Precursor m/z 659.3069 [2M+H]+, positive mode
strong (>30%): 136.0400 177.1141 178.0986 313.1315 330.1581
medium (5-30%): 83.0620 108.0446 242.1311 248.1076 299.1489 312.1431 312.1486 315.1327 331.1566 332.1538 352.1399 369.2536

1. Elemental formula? C16H19N5O3
2. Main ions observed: 178.0986 C9H12N3O+; 177.1141 C9H13N4+; 136.0400 C7H6NO2+; 108.0446 C6H6NO+; 83.0620 C4H7N2+
3. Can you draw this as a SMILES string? N1C(=O)CCC(NC(=O)c2ccc(OC)nc2)C1c1nccn1C
4. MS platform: Bruker timsTOF Pro 2
5. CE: 60 eV
6. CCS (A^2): 295.7
